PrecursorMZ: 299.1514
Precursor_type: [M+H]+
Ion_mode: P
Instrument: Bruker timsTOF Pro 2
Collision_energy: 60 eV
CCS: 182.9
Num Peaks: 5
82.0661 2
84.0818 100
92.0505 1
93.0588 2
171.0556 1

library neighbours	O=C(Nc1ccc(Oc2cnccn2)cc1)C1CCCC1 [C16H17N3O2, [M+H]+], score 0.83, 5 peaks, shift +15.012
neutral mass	298.1430
candidate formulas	C11H21F3N4S (+0.7 ppm), C15H23ClN2O2 (-2.3 ppm), C16H18N4O2 (+3.8 ppm), C9H15FN10O (+9.0 ppm); 29 CHNOPSFCl formulas within 10 ppm
formula	C16H18N4O2
diagnostic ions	84.0818 = tetrahydropyridinium (piperidine type)
groups	amide, secondary amine, benzene ring, piperidine
smiles	O=C(Nc1ccc(Oc2cnccn2)cc1)C1CCCCN1
